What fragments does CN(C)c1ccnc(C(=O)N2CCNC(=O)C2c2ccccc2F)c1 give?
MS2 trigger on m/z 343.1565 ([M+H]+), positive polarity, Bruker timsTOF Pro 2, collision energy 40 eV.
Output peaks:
intense [over 30%] | 121.077	192.114
moderate [5 to 30%] | 109.045	139.087	148.087	189.114	191.130
faint [up to 5%] | 94.066	106.053	149.072	150.072	178.098	190.111
CCS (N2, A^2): 178.2
